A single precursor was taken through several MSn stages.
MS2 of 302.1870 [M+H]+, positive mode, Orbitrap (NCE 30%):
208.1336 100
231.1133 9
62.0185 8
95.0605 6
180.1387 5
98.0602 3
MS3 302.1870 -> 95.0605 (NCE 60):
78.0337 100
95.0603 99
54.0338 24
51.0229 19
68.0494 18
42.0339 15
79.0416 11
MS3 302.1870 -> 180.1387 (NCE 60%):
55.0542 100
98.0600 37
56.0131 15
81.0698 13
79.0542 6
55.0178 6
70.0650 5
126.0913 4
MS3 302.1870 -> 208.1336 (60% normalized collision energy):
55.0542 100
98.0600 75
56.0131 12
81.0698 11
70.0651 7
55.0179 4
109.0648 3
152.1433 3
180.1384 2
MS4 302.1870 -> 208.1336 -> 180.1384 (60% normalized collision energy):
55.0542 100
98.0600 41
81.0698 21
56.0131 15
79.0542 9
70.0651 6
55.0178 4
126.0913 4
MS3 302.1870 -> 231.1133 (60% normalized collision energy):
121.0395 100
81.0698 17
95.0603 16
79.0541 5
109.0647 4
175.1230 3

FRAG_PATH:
C17H24N3O2+ -(C12H17NO2)-> C5H7N2+
C17H24N3O2+ -(C6H6N2O)-> C11H18NO+
C17H24N3O2+ -(C5H6N2)-> C12H18NO2+ -(CO)-> C11H18NO+
C17H24N3O2+ -(C4H9N)-> C13H15N2O2+
Q: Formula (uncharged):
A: C17H23N3O2
Q: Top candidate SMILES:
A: O=C(Nc1ccncc1)C1CCCCC1C(=O)N1CCCC1
